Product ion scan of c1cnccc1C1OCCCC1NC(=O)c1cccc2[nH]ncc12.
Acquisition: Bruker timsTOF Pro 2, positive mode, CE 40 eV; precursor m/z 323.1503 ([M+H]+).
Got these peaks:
162.0920 [85] "C10H12NO+"
134.0605 [100] "C8H8NO+"
106.0657 [5] "C7H8N+"
